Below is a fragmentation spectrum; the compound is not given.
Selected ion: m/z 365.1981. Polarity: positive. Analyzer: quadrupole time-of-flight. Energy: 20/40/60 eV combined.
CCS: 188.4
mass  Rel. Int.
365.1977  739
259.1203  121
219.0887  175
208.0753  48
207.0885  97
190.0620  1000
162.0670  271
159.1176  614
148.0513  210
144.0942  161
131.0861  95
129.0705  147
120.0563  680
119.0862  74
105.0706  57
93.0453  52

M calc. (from [M+H]+): 365.1981 - 1.0073 = 364.1908 Da
49 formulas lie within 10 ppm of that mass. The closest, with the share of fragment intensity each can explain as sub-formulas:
C18H25FN4O3 -0.7 ppm, 99%
C21H24N4O2 +2.5 ppm, 100%
C16H25ClN8 +4.8 ppm, 65%
C14H21FN10O +6.7 ppm, 63%
C18H28N4O2S -6.8 ppm, 99%
The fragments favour C21H24N4O2 (+2.5 ppm; RDBE 12).
Product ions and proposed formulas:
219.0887 C10H11N4O2+, loss of C11H14
190.0620 C9H8N3O2+, loss of C12H17N
162.0670 C8H8N3O+, loss of C13H17NO
159.1176 C12H15+, loss of C9H10N4O2
148.0513 C7H6N3O+, loss of C14H19NO
144.0942 C11H12+, loss of C10H13N4O2
120.0563 C6H6N3+, loss of C15H19NO2
Thus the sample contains 4-[2-(2,5-dimethylphenyl)pyrrolidine-1-carbonyl]-5-methyl-2-(1-methyl-1H-pyrazol-4-yl)-1,3-oxazole (C21H24N4O2), drawn as Cc1ccc(C)c(C2CCCN2C(=O)c2nc(-c3cnn(C)c3)oc2C)c1.
